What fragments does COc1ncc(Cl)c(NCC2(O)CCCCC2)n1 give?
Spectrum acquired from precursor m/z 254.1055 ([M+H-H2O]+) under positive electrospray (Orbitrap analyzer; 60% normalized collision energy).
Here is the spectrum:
42.034 [7] = C2H4N+ | 55.054 [35] = C4H7+ | 57.044 [7] | 57.070 [9] = C4H9+ | 67.054 [100] = C5H7+ | 90.010 [8] | 91.054 [7] = C7H7+ | 93.069 [16] = C7H9+
95.085 [39] = C7H11+ | 103.006 [6] = C3H4ClN2+ | 117.021 [7] = C4H6ClN2+ | 128.985 [16] = C4H2ClN2O+ | 143.000 [75] = C5H4ClN2O+ | 160.027 [51] = C5H7ClN3O+ | 206.048 [18] = C10H9ClN3+
